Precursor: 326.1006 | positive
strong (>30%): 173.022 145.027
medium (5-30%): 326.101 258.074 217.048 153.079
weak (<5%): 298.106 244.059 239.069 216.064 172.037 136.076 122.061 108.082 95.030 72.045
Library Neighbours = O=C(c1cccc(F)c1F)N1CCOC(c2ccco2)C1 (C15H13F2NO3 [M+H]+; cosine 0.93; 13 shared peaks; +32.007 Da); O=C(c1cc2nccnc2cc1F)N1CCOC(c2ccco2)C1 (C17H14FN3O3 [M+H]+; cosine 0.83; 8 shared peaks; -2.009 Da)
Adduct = [M+H]+
Candidate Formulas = C16H14F3NO3 (+2.3 ppm), C22H15NS (+2.5 ppm), C14H11F4N5 (-5.3 ppm), C15H20NO3PS (+9.8 ppm); 64 CHNOPSFCl formulas within 10 ppm
Formula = C16H14F3NO3
Fragments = 258.074 C12H11F3NO2+, 217.048 C10H8F3O2+, 145.027 C7H4F3+
Smiles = O=C(c1cccc(C(F)(F)F)c1)N1CCOC(c2ccco2)C1
Instrument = Bruker timsTOF Pro 2
Collision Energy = stepped 20/40/60 eV
Ccs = 167.7
